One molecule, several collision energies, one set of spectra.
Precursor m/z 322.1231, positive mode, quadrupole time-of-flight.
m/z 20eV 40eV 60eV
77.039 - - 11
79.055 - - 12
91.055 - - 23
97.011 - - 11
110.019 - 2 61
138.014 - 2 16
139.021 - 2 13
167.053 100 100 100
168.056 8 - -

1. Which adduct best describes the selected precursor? [M+H]+
2. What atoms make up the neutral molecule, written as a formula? C15H19N3O3S
3. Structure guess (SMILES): O1CCN(C(=O)c2cc(CCC)c(C)s2)C(c2ncon2)C1
